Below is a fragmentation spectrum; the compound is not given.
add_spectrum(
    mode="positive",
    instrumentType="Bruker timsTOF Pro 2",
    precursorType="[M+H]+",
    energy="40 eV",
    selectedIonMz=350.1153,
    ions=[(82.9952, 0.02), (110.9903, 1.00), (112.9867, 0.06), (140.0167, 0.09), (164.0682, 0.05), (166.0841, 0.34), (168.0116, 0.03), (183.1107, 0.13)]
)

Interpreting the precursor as [M+H]+ gives M = 350.1153 - 1.0073, i.e. 349.1080 Da.
Formula: C14H18F3N3O2S, +2.4 ppm, RDBE 6 (one of 89 candidates at 10 ppm).
Annotated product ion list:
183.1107 C7H14F3N2+, loss of C7H5NO2S
168.0116 C7H6NO2S+, loss of C7H13F3N2
166.0841 C7H11F3N+, loss of C7H8N2O2S
164.0682 C7H9F3N+, loss of C7H10N2O2S
140.0167 C6H6NOS+, loss of C8H13F3N2O
110.9903 C5H3OS+, loss of C9H16F3N3O
Likely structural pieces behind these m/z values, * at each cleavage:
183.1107 *NCC1CCN(CC(F)(F)F)C1
168.0116 *C(=O)CNC(=O)c1ccsc1
166.0841 *CC1CCN(CC(F)(F)F)C1
164.0682 *CC1CCN(CC(F)(F)F)C1
Result: 2-[(thiophen-3-yl)formamido]-N-{[1-(2,2,2-trifluoroethyl)pyrrolidin-3-yl]methyl}acetamide | C14H18F3N3O2S | O=C(CNC(=O)c1ccsc1)NCC1CCN(CC(F)(F)F)C1
